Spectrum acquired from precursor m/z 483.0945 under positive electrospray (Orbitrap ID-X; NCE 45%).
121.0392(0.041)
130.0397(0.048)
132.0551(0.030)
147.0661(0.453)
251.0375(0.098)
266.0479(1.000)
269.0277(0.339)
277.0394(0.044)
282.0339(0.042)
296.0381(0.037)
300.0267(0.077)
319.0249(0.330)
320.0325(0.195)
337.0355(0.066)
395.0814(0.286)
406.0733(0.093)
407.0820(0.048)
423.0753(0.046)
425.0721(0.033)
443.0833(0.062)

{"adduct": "[M+H]+", "formula": "C23H14ClF3N6O", "rdbe": "18", "groups": "benzene ring; pyridine; pyrimidine; trifluoromethyl; aryl chloride", "name": "Seletalisib", "smiles": "[O-][n+]1cccc(-c2nc3c(Cl)cccc3cc2C(Nc2ncnc3cccnc23)C(F)(F)F)c1"}
